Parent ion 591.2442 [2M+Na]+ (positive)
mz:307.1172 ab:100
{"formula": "C15H16N4O2", "fragments": "307.1172 C15H16N4NaO2+", "instrument": "Bruker timsTOF Pro 2", "collision_energy": "40 eV", "ccs": "231.7"}
